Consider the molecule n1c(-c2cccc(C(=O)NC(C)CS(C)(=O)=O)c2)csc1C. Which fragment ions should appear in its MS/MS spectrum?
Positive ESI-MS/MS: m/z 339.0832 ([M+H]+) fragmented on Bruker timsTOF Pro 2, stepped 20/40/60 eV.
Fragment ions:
> 30 % | 174.038	202.033
5–30 % | 89.039	133.011	339.083
≤ 5 % | 134.019	147.027	173.029	189.062
CCS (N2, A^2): 173.6
